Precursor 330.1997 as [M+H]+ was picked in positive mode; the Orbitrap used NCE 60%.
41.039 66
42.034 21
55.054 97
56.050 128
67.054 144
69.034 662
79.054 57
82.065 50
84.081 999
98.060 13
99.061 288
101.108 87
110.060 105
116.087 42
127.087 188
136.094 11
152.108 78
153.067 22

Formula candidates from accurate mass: C19H27N3S (-0.4 ppm), C16H25F2N3O2 (+2.9 ppm), C16H28FN3OS (-3.9 ppm), C9H28N7O4P (-4.9 ppm); 13 CHNOPSFCl formulas within 5 ppm
Write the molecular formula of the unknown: C16H25F2N3O2
Output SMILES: O=C(NC1CCN(C(=O)C2CC2)CC1)NC1CCC(F)(F)CC1
